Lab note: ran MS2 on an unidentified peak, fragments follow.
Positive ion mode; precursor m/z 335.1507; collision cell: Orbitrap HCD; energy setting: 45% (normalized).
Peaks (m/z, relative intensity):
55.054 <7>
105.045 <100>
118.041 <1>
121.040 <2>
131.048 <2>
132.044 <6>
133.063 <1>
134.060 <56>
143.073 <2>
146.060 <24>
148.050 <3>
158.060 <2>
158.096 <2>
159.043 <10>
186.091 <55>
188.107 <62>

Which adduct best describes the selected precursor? [M+H]+
Formula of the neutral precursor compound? C19H18N4O2
Does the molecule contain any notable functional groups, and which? lactam; benzene ring; pyridine
Can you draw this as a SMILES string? CC(C)C(c1nc(-c2cccnc2)no1)N1Cc2ccccc2C1=O
